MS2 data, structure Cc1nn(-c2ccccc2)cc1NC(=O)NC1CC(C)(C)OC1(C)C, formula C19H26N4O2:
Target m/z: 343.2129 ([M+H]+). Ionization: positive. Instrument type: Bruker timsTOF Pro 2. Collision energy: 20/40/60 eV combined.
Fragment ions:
idx	Product m/z	rel_int [%]
1	77.0390	4.3
2	81.0452	6.2
3	104.0501	3.5
4	128.0500	5.3
5	130.0652	14.2
6	131.0627	6.4
7	145.0761	4.1
8	157.0762	24.4
9	172.0872	5.0
10	174.1031	7.0
11	200.0822	91.1
12	343.2137	100.0
Ion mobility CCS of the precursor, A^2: 198.1
